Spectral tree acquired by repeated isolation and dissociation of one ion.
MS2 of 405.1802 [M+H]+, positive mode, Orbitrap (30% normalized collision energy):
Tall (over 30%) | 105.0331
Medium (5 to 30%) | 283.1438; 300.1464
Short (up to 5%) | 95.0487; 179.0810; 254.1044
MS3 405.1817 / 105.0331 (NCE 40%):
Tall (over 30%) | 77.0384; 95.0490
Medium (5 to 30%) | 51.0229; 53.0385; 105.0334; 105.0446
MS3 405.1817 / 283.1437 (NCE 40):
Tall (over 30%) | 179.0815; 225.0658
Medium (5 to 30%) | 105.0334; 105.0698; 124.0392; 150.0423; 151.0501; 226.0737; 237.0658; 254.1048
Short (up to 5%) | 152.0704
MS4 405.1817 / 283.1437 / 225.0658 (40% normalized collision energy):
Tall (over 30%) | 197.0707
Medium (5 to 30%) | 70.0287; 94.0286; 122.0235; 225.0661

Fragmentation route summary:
C24H25N2O4+, minus C17H20N2O3 gives C7H5O+
C24H25N2O4+, minus C7H6O2 gives C17H19N2O2+, minus C4H10 gives C13H9N2O2+
1. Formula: C24H24N2O4
2. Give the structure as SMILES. c1ccc(C(=O)Nc2cc(OCC)c(NC(=O)c3ccccc3)cc2OCC)cc1
